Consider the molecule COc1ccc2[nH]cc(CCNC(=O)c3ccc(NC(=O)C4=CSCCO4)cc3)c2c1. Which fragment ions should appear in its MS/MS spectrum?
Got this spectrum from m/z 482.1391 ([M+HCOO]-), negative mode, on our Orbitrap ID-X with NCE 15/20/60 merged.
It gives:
44.998 (6), 60.975 (10), 72.975 (100, C2HOS-), 144.045 (5), 161.035 (20, C8H5N2O2-), 319.095 (7), 334.119 (7, C19H16N3O3-), 436.133 (85, C23H22N3O4S-)
